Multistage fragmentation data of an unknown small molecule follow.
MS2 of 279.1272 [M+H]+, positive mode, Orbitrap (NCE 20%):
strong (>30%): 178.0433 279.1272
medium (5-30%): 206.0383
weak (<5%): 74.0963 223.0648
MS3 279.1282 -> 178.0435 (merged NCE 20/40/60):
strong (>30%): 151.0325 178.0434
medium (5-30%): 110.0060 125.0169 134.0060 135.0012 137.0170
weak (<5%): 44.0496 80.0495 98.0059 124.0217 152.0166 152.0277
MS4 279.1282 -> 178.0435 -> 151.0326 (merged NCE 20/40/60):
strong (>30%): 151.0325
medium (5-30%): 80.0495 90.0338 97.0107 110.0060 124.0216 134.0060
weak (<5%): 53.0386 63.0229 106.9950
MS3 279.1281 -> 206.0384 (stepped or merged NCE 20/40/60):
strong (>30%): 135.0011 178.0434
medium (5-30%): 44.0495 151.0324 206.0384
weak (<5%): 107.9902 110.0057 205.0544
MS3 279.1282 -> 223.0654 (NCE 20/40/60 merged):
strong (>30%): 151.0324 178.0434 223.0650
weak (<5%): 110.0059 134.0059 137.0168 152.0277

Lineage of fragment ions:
C13H19N4OS+ -(C5H11NO)-> C8H8N3S+ -(CHN)-> C7H7N2S+
C13H19N4OS+ -(C4H11N)-> C9H8N3OS+
C13H19N4OS+ -(C4H8)-> C9H11N4OS+
Formula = C13H18N4OS
Smiles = c12sccc1ncnc2NC(C)C(=O)NC(C)(C)C
